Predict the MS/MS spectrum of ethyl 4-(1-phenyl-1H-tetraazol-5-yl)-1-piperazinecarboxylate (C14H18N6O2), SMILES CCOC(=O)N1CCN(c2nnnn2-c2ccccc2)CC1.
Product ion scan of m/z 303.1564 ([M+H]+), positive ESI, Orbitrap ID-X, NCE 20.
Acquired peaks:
strong (>30%): 83.0600 203.1293 229.1089 260.1398 303.1575
medium (5-30%): 70.0648 85.0757 92.0491 111.0550 119.0601 134.0711 157.0971 160.0868 184.1082 247.1195 257.1153
